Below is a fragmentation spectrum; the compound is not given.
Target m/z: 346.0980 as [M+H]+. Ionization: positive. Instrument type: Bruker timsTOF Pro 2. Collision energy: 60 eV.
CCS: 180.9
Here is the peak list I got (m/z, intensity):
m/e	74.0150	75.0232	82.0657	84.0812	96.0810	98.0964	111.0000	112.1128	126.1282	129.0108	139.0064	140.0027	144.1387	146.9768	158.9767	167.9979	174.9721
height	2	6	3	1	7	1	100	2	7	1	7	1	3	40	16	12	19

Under [M+H]+, neutral M equals 346.0980 - 1.0073 = 345.0907 Da.
There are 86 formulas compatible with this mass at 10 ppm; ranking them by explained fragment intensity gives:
C16H21Cl2NO3 +2.5 ppm, 97%
C15H21ClNO4P +3.0 ppm, 97%
C10H18F2N3O6P +1.7 ppm, 94%
Rather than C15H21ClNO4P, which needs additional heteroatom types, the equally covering C16H21Cl2NO3 is selected (+2.5 ppm, RDBE 6).
The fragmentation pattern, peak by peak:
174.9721 C7H5Cl2O+, loss of C9H17NO2
158.9767 C7H5Cl2+, loss of C9H17NO3
146.9768 C6H5Cl2+, loss of C10H17NO3
111.0000 C6H4Cl+, loss of C10H18ClNO3
96.0810 C6H10N+, loss of C10H12Cl2O3
Fragment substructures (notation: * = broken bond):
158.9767 *C(*)c1ccc(Cl)c(Cl)c1
146.9768 *c1ccc(Cl)c(Cl)c1
Correct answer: CCCC1(CO)CCN(C(C(=O)O)c2ccc(Cl)c(Cl)c2)C1 with formula C16H21Cl2NO3
Note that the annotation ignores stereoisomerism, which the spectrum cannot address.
